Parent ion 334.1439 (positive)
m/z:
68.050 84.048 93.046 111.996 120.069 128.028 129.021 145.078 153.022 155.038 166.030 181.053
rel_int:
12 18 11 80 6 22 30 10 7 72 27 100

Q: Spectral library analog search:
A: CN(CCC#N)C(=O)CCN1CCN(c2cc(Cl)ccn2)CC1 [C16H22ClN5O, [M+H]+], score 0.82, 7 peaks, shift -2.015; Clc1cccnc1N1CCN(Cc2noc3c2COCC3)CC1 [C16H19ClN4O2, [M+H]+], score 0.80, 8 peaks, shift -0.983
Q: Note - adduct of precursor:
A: [M+H]+
Q: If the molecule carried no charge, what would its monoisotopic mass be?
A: 333.1356
Q: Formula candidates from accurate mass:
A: C16H22F3NOS (-2.4 ppm), C16H20ClN5O (+3.0 ppm), C11H25FNO7P (+4.1 ppm), C10H21F2N3O7 (+5.6 ppm), C12H26Cl2FN3O2 (-6.0 ppm); 55 CHNOPSFCl formulas within 10 ppm
Q: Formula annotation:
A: C16H20ClN5O
Q: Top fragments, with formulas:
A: 181.053 C9H10ClN2+; 155.038 C7H8ClN2+; 129.021 C5H6ClN2+; 111.996 C5H3ClN+; 68.050 C4H6N+
Q: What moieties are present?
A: tertiary amine; pyridine; piperazine; pyrimidine; aryl chloride
Q: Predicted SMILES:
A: Cc1cc(O)nc(C(C)N2CCN(c3ncccc3Cl)CC2)n1
Q: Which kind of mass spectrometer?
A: Bruker timsTOF Pro 2
Q: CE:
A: 60 eV
Q: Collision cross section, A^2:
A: 178.1
